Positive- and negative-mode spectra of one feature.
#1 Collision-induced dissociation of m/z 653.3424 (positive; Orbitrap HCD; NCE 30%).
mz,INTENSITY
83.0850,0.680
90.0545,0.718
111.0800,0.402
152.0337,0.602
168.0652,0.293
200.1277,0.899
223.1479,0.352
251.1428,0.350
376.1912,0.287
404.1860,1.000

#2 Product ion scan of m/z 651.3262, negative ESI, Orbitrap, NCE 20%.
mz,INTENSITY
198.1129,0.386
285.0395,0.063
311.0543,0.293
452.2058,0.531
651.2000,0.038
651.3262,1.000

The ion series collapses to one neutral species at 652.3351 from 653.3424 as [M+H]+; 652.3335 from 651.3262 as [M-H]-.
Formula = C36H48N2O9
Fragments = from the [M-H]- precursor, 452.2058 C26H30NO6-; 198.1129 C10H16NO3-
Smiles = COC1C=CC=CC=CCC(OC(=O)C(C)NC(=O)C2CCCCC2)C(C)C(O)C(C)=CCCC2=C(O)C(=O)C=C(NC(=O)C1)C2=O
Name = Hydroxymycotrienin A
